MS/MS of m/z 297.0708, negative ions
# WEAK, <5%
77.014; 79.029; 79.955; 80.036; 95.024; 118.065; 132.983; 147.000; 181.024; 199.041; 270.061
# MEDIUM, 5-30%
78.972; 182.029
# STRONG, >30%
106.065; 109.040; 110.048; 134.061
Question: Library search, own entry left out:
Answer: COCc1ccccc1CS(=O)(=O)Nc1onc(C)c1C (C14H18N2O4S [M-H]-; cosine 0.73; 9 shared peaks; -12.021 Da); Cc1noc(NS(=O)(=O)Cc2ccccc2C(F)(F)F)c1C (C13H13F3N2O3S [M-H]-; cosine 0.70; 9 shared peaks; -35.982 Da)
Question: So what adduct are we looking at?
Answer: [M-H]-
Question: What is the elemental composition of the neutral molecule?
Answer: C13H15FN2O3S
Question: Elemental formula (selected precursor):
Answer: C13H14FN2O3S-
Question: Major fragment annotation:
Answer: 110.048 C5H6N2O-; 109.040 C5H5N2O-; 95.024 C4H3N2O-; 78.972 HNO2S-
Question: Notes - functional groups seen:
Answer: sulfonamide, benzene ring, aryl fluoride
Question: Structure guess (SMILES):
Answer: Cc1ccc(CS(=O)(=O)Nc2onc(C)c2C)c(F)c1
Question: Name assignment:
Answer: N-(3,4-dimethyl-1,2-oxazol-5-yl)-1-(2-fluoro-4-methylphenyl)methanesulfonamide
Question: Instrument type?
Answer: Bruker timsTOF Pro 2
Question: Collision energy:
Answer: 40 eV
Question: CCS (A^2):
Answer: 243.7
